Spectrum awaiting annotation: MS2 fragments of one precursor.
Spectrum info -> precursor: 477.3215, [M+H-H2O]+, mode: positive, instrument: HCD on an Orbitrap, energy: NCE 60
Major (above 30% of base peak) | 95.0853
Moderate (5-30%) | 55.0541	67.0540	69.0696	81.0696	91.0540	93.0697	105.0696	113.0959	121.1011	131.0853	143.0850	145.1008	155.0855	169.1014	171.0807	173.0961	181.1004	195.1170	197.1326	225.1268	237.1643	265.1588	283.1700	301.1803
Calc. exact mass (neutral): 494.3244. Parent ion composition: C28H45O6+. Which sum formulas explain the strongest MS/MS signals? 301.1803 C19H25O3+; 95.0853 C7H11+; 67.0540 C5H7+. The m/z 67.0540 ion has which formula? C5H7+. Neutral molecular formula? C28H46O7. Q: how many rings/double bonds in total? 6. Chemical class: Lipids and lipid-like molecules > Steroids and steroid derivatives > Bile acids, alcohols and derivatives. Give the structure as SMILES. CC(CC(O)C(C)(O)C1CCC2(O)C3=CC(=O)C4CC(O)C(O)CC4(C)C3CCC12C)C(C)(C)O. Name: Makisteron-A. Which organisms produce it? Taxus cuspidata, Rhaponticum carthamoides, Tinospora hainanensis, Tinospora cordifolia and 9 more.
